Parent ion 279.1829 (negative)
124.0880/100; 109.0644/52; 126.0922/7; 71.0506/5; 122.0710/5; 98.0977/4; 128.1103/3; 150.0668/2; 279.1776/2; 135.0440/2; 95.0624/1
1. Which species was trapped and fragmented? [M-H]-
2. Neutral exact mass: 280.1899
3. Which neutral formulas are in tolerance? C14H24N4O2 (+0.9 ppm), C11H25FN4O3 (-3.2 ppm), C12H29N2O3P (-5.0 ppm), C13H28O6 (+5.7 ppm); 7 CHNOPSFCl formulas within 10 ppm
4. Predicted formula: C14H24N4O2
5. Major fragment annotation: 126.0922 C7H12NO-, 124.0880 C6H10N3-, 122.0710 C6H8N3-, 109.0644 C7H9O-, 71.0506 C4H7O-
6. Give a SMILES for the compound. CCc1cc(NC(=O)N2CCOC(C)(CC)C2)n(C)n1
7. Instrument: Bruker timsTOF Pro 2
8. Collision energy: 40 eV
9. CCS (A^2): 174.9
